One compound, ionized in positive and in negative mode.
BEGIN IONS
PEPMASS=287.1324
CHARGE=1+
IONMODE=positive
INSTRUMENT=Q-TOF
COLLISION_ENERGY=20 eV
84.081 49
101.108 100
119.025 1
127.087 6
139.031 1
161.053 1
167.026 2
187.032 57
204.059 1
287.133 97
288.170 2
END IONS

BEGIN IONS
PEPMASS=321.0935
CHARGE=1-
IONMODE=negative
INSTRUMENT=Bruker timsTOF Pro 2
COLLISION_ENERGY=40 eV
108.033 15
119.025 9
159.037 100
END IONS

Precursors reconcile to 286.1251 from 287.1324 as [M+H]+; 286.1241 from 321.0935 as [M+Cl]-.
{"formula": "C12H16F2N4O2", "fragments": "from the [M+Cl]- precursor, 159.037 C6H5F2N2O-; 119.025 C6H3N2O-", "smiles": "C1CC(NC(=O)Nc2ccc(OC(F)F)nc2)CCN1"}
